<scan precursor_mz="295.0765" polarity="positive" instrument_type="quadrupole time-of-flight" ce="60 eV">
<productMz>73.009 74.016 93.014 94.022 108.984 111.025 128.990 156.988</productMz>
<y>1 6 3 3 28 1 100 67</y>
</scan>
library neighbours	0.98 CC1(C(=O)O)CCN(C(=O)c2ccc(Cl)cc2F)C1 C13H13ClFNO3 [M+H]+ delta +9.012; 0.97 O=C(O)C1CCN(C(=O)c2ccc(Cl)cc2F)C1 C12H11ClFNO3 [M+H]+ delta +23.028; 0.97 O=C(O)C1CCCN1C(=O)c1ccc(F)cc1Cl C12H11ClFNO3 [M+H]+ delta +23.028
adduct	[M+H]+
candidate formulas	C13H12ClFN4O (+2.9 ppm), C13H11F5O2 (+4.4 ppm), C10H16ClFN4OS (-8.6 ppm), C10H12F2N2O6 (+9.8 ppm); 55 CHNOPSFCl formulas within 10 ppm
formula	C13H12ClFN4O
precursor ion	C13H13ClFN4O+
smiles	Cc1nnc(NC(=O)c2ccc(F)cc2Cl)n1C1CC1
